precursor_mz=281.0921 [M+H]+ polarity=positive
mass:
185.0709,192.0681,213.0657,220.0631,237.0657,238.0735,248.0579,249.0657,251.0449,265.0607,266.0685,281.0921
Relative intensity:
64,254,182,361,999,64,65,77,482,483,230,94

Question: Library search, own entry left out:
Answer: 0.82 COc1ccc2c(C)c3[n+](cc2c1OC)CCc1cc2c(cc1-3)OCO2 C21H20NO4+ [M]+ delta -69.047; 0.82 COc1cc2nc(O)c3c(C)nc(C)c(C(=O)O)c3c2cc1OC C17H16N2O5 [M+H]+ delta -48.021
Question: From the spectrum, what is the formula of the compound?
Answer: C16H12N2O3
Question: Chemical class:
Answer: Indolonaphthyridine alkaloids
Question: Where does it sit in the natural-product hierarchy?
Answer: Alkaloids; Tryptophan alkaloids
Question: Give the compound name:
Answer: 4,5-DIMETHOXYCANTHIN-6-ONE
Question: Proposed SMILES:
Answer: COc1c(OC)c2nccc3c4ccccc4n(c1=O)c23
Question: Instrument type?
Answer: Orbitrap ID-X
Question: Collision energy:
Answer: NCE 45
